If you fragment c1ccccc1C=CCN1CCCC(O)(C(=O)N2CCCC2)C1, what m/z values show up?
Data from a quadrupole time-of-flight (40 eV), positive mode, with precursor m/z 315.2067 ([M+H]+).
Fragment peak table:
mass,norm. int.
91.054,87
115.055,233
117.070,999
Collision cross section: 182.1
